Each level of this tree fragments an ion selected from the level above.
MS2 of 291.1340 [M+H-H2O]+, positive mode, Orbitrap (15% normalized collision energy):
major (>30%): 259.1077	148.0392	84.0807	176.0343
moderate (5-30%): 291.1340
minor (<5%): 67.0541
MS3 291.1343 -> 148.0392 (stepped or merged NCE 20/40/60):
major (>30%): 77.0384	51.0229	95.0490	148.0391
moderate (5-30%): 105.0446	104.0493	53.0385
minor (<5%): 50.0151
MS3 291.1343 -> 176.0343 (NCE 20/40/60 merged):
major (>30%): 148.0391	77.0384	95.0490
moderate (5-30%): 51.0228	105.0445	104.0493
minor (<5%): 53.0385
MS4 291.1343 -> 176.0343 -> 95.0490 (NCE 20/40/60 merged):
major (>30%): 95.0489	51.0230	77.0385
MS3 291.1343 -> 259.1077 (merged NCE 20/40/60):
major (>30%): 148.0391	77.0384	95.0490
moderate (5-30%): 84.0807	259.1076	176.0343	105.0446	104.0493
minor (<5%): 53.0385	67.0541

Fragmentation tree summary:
C15H19N2O4+ -(C7H13NO2)-> C8H6NO2+
C15H19N2O4+ -(C6H13NO)-> C9H6NO3+
C15H19N2O4+ -(CH4O)-> C14H15N2O3+
- Molecular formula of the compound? C15H20N2O5
- SMILES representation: COCCC(C)(O)CNC(=O)Cn1c(=O)oc2ccccc21
